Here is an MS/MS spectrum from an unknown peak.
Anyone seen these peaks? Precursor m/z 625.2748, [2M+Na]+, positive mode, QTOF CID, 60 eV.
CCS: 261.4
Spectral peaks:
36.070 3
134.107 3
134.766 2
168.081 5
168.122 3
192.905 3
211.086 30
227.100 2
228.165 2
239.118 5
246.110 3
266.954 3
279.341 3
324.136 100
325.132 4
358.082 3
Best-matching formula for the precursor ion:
C32H38N6NaO6+
So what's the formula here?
C16H19N3O3
Elucidated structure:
Cn1c(=O)[nH]c2ccc(C(=O)N3CC4(CCOCC4)C3)cc21
